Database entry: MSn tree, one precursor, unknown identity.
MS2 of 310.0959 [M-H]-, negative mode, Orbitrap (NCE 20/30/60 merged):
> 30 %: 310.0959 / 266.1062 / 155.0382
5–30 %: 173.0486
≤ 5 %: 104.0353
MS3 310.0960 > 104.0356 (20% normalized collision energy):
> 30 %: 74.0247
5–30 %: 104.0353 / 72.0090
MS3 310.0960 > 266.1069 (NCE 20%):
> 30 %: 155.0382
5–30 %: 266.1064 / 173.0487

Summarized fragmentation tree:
C14H17ClN3O3- -(CO2)-> C13H17ClN3O-
1. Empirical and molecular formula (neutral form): C14H18ClN3O3
2. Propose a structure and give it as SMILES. CC(C)c1ncc(Cl)c(C(=O)N2CCC(C)(C(=O)O)C2)n1
